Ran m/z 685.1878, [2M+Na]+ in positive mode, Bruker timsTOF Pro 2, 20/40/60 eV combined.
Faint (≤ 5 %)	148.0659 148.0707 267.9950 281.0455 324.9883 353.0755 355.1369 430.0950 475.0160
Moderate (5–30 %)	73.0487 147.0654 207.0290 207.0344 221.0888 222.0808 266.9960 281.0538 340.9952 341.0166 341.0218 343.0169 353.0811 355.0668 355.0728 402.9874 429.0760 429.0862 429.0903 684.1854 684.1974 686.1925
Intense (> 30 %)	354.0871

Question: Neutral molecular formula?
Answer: C16H17N3O3S
Question: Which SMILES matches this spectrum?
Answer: NC(=O)c1cc(-c2csc(CCN3CCCC3=O)n2)ccc1O
Question: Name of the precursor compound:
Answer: 2-hydroxy-5-{2-[2-(2-oxopyrrolidin-1-yl)ethyl]-1,3-thiazol-4-yl}benzamide
